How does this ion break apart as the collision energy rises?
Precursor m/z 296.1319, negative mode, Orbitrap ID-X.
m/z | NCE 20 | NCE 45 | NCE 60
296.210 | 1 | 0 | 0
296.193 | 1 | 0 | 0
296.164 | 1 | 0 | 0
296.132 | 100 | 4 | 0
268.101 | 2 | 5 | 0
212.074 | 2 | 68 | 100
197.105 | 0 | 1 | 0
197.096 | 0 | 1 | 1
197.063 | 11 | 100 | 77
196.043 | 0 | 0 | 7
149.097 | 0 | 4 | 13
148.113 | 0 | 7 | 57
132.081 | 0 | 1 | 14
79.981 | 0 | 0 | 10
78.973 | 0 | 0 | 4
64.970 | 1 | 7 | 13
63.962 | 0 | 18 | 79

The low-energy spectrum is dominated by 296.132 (C15H22NO3S-), the high-energy spectrum by 212.074 (C10H14NO2S-).
Determine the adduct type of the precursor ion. [M-H]-. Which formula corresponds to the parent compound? C15H23NO3S. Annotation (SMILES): CC(C)(C)c1ccc(S(=O)(=O)NCC2(O)CCC2)cc1.
